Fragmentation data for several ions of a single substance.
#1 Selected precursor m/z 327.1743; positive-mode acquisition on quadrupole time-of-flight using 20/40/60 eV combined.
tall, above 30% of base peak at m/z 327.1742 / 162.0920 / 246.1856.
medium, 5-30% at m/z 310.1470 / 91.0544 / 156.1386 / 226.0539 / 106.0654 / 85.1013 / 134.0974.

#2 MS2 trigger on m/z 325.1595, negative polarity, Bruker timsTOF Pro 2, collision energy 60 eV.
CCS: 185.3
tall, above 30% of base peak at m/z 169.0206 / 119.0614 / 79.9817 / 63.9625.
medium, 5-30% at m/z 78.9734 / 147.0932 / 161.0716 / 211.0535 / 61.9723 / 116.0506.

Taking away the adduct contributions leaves 326.1670 from 327.1743 as [M+H]+; 326.1668 from 325.1595 as [M-H]-.
1. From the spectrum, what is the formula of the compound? C16H26N2O3S
2. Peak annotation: from the [M-H]- precursor, 211.0535 C9H11N2O2S-; 169.0206 C7H7NO2S-; 79.9817 H2NO2S-; 78.9734 HNO2S-; 63.9625 O2S-
3. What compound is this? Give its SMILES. CCC(CC)CN(CC)C(=O)Cc1ccc(S(N)(=O)=O)cc1
